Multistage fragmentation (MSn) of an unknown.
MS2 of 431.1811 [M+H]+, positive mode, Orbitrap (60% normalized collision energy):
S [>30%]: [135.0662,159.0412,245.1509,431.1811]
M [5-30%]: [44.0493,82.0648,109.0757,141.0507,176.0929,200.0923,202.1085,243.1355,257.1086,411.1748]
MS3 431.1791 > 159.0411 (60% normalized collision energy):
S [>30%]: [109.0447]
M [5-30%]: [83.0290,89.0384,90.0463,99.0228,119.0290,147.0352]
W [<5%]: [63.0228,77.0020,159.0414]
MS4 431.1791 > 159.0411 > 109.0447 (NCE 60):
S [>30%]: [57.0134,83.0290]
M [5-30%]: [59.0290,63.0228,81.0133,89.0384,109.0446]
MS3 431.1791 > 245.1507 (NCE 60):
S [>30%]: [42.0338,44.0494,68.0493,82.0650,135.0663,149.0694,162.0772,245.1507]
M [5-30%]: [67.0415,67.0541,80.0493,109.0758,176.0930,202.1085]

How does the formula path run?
C21H22F3N6O+ -(C9H5F3O)-> C12H17N6+
FORMULA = C21H21F3N6O
SMILES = Cc1nnc2ccc(N3CC4CN(C(=O)Cc5cccc(C(F)(F)F)c5)CC4C3)nn12
